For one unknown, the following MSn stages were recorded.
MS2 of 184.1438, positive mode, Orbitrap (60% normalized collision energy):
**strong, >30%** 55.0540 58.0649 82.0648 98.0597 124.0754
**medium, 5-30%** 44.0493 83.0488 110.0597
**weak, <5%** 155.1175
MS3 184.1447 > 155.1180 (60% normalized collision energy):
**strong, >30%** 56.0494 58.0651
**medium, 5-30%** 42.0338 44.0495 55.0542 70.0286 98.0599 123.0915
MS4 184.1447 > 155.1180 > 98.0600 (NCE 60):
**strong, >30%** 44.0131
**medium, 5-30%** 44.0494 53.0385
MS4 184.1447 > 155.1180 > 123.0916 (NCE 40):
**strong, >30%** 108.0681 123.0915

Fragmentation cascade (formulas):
C9H18N3O+ -(CH3N)-> C8H15N2O+ -(C3H7N)-> C5H8NO+
C9H18N3O+ -(CH3N)-> C8H15N2O+ -(CH4O)-> C7H11N2+
Q: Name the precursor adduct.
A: [M+H]+
Q: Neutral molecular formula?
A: C9H17N3O
Q: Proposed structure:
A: CN1CCNC(=O)C12CCNCC2
